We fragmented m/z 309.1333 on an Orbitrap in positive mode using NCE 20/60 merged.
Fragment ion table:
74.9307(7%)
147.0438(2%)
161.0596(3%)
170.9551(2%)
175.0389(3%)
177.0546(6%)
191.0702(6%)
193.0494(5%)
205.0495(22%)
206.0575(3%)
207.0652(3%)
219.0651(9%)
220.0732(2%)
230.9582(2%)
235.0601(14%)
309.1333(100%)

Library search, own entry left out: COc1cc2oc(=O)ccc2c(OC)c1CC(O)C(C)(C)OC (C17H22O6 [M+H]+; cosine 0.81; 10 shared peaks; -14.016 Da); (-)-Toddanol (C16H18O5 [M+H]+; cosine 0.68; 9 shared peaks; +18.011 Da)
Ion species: [M+H]+
Elemental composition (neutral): C16H20O6
Major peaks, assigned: 235.0601 C12H11O5+, 219.0651 C12H11O4+, 205.0495 C11H9O4+
Q: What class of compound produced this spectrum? Phenylpropanoids and polyketides > Coumarins and derivatives
Name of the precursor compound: Ent-toddalolactone
Structural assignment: COc1cc2oc(=O)ccc2c(OC)c1CC(O)C(C)(C)O
